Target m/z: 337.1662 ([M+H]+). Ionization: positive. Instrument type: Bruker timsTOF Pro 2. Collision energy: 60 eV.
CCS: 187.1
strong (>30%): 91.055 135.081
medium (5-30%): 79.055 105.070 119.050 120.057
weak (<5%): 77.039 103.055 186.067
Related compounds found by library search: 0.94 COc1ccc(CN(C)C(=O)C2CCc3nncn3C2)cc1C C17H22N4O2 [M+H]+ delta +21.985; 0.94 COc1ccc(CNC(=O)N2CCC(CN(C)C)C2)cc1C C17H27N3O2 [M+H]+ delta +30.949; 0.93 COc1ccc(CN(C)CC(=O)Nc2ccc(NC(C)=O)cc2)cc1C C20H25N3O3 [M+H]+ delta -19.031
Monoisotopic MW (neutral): 336.1586
Provide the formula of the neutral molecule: C19H20N4O2
Are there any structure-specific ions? 91.055 = benzyl/tropylium, 77.039 = phenyl
Inferred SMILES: COc1ccc(CNc2ccc(-c3nc(C)cc(=O)[nH]3)cn2)cc1C
